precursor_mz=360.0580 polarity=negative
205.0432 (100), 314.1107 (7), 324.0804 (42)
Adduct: [M+Cl]-
Candidate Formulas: C8H17FN7O2PS (0.0 ppm), C17H15N3O2S (+0.3 ppm), C13H18ClF2NO4 (-2.0 ppm), C12H18F3N3S2 (-2.5 ppm), C14H13F2N3O4 (+3.6 ppm); 32 CHNOPSFCl formulas within 5 ppm
Formula: C17H15N3O2S
Fragments: 324.0804 C17H14N3O2S-
Neutral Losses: ClH (hydrogen chloride) to 324.0804
Smiles: COc1ccc(-c2csc(NC(=O)Nc3ccccc3)n2)cc1
Name: 1-(4-(4-methoxyphenyl)thiazol-2-yl)-3-phenylurea
Instrument: Orbitrap ID-X
Collision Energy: NCE 20
